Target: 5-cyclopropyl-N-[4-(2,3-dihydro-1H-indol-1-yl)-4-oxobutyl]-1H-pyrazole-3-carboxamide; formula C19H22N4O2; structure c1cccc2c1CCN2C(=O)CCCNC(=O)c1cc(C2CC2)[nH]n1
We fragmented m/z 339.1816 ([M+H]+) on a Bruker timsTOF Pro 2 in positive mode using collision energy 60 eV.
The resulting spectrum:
m/z 77.040 ... 0.50 "C6H5+" / 91.055 ... 0.07 "C7H7+" / 118.066 ... 0.23 "C8H8N+" / 120.082 ... 0.16 "C8H10N+" / 128.050 ... 1.00 "C9H6N+" / 135.056 ... 1.00 "C7H7N2O+" / 146.061 ... 0.43 "C9H8NO+" / 188.108 ... 0.26 "C12H14NO+".
CCS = 188.0
